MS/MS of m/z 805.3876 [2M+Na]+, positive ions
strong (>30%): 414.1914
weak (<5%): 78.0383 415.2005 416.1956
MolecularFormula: C22H25N5O2. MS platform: Bruker timsTOF Pro 2. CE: 20 eV. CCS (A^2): 270.1.
